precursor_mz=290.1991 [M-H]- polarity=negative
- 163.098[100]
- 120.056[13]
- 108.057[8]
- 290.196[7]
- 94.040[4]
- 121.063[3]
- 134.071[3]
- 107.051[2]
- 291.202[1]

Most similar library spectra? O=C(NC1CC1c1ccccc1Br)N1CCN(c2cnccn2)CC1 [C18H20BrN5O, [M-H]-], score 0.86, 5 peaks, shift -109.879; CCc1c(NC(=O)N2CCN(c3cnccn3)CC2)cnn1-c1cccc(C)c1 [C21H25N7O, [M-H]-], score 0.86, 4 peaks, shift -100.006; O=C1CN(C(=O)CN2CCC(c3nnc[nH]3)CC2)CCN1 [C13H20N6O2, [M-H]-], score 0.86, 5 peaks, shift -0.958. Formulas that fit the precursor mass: C15H25N5O (+1.6 ppm), C13H30N3O2P (-4.1 ppm), C14H30ClN3O (-4.7 ppm), C14H29NO5 (+6.2 ppm), C12H29N5OS (-10.0 ppm); 7 CHNOPSFCl formulas within 10 ppm. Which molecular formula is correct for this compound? C15H25N5O. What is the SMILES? CC1CCCCN1C(=O)CN1CCC(c2nnc[nH]2)CC1. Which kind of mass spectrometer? Bruker timsTOF Pro 2. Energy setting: 40 eV. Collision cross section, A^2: 181.2.
